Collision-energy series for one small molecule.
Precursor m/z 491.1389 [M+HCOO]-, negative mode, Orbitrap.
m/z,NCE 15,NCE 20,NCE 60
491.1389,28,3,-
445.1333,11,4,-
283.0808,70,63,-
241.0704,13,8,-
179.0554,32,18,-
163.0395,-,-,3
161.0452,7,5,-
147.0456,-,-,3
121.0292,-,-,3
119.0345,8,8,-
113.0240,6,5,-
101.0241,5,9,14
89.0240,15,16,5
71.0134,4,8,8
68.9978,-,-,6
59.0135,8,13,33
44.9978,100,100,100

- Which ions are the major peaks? 445.1333 C19H25O12-; 283.0808 C13H15O7-; 241.0704 C11H13O6-; 179.0554 C6H11O6-; 101.0241 C4H5O3-; 89.0240 C3H5O3-; 59.0135 C2H3O2-; 44.9978 CHO2-
- Proposed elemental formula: C19H26O12
- SMILES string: COC(=O)C1=COC(OC2OC(CO)C(O)C(O)C2O)C2C(COC(C)=O)=CC(O)C12
- Proper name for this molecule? Daphylloside
- What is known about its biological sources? Galium mollugo, Oldenlandia herbacea, Galium macedonicum and others
